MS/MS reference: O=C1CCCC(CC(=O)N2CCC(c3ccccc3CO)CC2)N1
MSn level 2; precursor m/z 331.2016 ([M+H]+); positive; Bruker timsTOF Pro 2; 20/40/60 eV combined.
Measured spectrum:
DOMINANT (30-100%)	174.1286 [C12H16N+] 313.1919 [C19H25N2O2+]
INTERMEDIATE (5-30%)	98.0603 [C5H8NO+] 216.1391 [C14H18NO+]
MINOR (0-5%)	131.0850 [C10H11+] 331.2019 [C19H27N2O3+]
Ion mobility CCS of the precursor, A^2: 176.5
